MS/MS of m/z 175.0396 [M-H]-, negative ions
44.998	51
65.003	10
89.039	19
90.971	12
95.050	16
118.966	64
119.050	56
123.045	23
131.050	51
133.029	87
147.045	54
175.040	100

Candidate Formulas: C8H10F2S (-1.4 ppm), C5H9ClN4O (+2.2 ppm), C10H8O3 (-2.7 ppm); 4 CHNOPSFCl formulas within 5 ppm
Formula: C10H8O3
Fragments: 147.045 C9H7O2-; 133.029 C8H5O2-; 131.050 C9H7O-; 119.050 C8H7O-
Class: Hydroxycoumarins
Np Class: Shikimates and Phenylpropanoids; Coumarins
Name: 4-methylumbelliferone
Smiles: Cc1cc(=O)oc2cc(O)ccc12
Reported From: Ferula fukanensis
Instrument: Orbitrap ID-X
Collision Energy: NCE 45
